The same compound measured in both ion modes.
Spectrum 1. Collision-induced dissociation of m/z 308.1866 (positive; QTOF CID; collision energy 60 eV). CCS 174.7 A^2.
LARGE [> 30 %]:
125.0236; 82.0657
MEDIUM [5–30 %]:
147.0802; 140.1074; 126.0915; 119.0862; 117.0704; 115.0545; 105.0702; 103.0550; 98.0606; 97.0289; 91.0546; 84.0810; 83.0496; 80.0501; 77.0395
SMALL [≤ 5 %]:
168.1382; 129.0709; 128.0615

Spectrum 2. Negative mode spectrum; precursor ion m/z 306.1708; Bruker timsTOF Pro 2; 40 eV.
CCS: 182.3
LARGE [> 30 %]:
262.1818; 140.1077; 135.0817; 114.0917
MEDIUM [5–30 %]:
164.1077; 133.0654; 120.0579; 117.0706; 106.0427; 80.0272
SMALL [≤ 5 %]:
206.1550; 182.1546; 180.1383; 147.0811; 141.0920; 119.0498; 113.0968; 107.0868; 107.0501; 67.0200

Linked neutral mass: 307.1793 from 308.1866 as [M+H]+, 307.1781 from 306.1708 as [M-H]-
Q: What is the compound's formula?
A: C17H25NO4
Q: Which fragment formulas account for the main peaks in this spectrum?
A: from the [M-H]- precursor, 262.1818 C16H24NO2-, 140.1077 C8H14NO-, 135.0817 C9H11O-, 133.0654 C9H9O-, 114.0917 C6H12NO-
Q: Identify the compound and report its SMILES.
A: CC(C)C(C)C(=O)N1CCC(Cc2occc2C(=O)O)CC1
